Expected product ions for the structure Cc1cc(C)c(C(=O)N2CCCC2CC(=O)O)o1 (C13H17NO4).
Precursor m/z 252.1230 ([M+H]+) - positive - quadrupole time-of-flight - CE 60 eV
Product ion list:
{65.0387, 7} C5H5+
{67.0542, 13} C5H7+
{77.0388, 5} C6H5+
{95.0492, 3} C6H7O+
{123.0445, 100} C7H7O2+
Collision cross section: 155.0
